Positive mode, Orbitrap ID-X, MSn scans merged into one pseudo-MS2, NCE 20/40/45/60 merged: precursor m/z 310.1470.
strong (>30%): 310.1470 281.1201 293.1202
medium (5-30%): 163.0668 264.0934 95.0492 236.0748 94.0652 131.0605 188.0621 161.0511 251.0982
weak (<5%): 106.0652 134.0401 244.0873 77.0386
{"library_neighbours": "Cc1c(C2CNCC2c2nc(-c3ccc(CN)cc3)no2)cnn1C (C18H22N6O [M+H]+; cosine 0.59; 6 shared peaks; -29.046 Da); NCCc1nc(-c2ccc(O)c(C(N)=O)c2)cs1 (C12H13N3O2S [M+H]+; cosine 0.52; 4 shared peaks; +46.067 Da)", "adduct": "[M+H]+", "formula": "C17H16FN5", "fragments": "293.1202 C17H14FN4+, 281.1201 C16H14FN4+, 264.0934 C16H11FN3+", "diagnostic_ions": "77.0386 = phenyl", "smiles": "NCc1ccc(Nc2ncc(F)c(Nc3ccccc3)n2)cc1"}
